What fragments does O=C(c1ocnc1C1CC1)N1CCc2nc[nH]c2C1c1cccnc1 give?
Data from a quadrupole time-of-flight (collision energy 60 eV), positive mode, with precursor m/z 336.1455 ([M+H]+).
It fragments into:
m/z,intensidad [%]
79.042,14
80.050,32
108.045,16
118.065,19
119.063,11
128.050,23
130.066,11
131.061,20
145.077,37
155.061,100
157.068,30
170.071,17
172.087,22
184.087,13
185.084,12
199.099,13
Collision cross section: 184.4
